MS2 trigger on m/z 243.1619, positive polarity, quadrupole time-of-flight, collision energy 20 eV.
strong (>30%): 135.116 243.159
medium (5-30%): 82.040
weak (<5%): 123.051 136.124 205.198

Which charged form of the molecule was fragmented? [M+H-H2O]+. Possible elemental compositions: C12H25N2O2P (-0.7 ppm), C11H21FN4O2 (+1.3 ppm), C13H25ClN2O (-1.4 ppm), C14H20N4O (+5.7 ppm), C14H28S2 (+7.5 ppm); 6 CHNOPSFCl formulas within 10 ppm. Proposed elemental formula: C14H20N4O. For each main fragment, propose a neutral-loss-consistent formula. 136.124 C10H16+; 135.116 C10H15+; 82.040 C3H4N3+. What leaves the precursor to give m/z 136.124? C4H3N4. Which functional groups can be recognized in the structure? amide. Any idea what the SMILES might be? C12CC3CC(C1)CC(C(=O)NCc1nnc[nH]1)(C3)C2.
